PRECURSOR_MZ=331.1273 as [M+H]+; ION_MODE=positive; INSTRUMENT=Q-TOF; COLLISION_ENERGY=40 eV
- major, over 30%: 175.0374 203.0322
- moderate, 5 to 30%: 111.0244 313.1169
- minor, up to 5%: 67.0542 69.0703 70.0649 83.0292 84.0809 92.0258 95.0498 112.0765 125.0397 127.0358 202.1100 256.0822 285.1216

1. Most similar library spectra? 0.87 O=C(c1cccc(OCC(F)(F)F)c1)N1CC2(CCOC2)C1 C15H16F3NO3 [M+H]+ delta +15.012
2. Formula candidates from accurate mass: C15H17F3N2O3 (+2.7 ppm), C12H24ClFN2O3S (+6.1 ppm), C18H22N2S2 (-7.3 ppm); 66 CHNOPSFCl formulas within 10 ppm
3. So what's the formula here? C15H17F3N2O3
4. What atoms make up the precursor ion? C15H18F3N2O3+
5. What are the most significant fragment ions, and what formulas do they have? 313.1169 C15H16F3N2O2+, 203.0322 C9H6F3O2+, 175.0374 C8H6F3O+, 127.0358 C7H5F2+, 112.0765 C6H10NO+
6. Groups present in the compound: amide, lactam, benzene ring, trifluoromethyl
7. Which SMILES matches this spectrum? N(CC1CCCC(=O)N1)C(=O)c1cccc(OCC(F)(F)F)c1
